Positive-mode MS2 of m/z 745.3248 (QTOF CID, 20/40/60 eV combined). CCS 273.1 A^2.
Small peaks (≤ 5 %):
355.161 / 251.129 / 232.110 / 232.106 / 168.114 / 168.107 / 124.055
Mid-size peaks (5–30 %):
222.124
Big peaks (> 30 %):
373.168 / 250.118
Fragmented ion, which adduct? [2M+H]+. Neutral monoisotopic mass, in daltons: 372.1598. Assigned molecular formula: C19H21FN4O3. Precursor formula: C38H43F2N8O6+. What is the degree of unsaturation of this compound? 11. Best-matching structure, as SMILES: O=C(Nc1cc(C2CCOCC2)[nH]n1)C1CC(=O)N(c2ccc(F)cc2)C1.
